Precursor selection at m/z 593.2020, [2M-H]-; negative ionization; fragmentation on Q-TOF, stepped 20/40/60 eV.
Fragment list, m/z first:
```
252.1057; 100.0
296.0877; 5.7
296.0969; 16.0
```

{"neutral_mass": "297.1035", "formula": "C14H19NO4S", "smiles": "O=C(c1ccc(C(=O)O)s1)N1CCC(OCC(C)C)C1"}
